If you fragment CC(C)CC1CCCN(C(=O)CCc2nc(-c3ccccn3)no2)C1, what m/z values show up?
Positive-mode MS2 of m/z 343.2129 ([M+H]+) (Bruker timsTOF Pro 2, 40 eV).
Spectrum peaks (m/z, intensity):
78.0344: 9 [C5H4N+], 100.0397: 27, 120.0562: 100 [C6H6N3+],
142.1600: 37 [C9H20N+], 156.0566: 5 [C9H6N3+], 174.0672: 31 [C9H8N3O+],
196.1701: 10 [C12H22NO+], 224.1657: 14
CCS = 188.9
